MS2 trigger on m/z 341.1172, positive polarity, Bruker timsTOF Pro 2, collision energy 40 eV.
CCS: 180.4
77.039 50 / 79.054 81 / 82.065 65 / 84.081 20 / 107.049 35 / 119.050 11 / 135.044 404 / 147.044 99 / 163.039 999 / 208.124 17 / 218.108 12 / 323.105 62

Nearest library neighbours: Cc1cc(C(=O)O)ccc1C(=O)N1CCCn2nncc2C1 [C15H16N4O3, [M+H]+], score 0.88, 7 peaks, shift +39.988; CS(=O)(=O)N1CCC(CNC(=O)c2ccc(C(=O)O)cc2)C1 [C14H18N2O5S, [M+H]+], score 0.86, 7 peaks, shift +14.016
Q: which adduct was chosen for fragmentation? [M+H]+
Determine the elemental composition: C15H20N2O5S
Report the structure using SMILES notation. C1C(CNC(=O)c2cc(C)cc(C(=O)O)c2)CCN1S(C)(=O)=O
